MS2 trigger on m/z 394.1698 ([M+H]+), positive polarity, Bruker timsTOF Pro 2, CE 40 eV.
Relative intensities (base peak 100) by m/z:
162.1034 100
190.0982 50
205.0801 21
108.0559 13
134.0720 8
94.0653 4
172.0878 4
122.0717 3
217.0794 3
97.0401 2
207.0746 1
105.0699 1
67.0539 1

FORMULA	C21H23N5OS
SMILES	Cc1ccccc1Cc1cnc(NC(=O)C2CCCN(c3cnccn3)C2)s1
NAME	N-{5-[(2-methylphenyl)methyl]-1,3-thiazol-2-yl}-1-(pyrazin-2-yl)piperidine-3-carboxamide
